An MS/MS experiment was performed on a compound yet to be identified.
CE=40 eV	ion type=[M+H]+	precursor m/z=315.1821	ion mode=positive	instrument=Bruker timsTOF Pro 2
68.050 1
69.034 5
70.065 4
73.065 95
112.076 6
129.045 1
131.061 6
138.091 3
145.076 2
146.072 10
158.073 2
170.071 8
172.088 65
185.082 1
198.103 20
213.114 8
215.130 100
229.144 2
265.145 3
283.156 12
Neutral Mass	314.1743
Precursor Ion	C17H23N4O2+
Fragments	283.156 C16H19N4O+; 215.130 C12H15N4+; 198.103 C12H12N3+; 172.088 C10H10N3+; 73.065 C4H9O+
Neutral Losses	CH4O (methanol) to 283.156
Formula	C17H22N4O2
Rdbe	9
Groups	amide; methoxy; benzene ring; piperazine
Smiles	COC(C)(C)C(=O)N1CCN(c2nncc3ccccc23)CC1
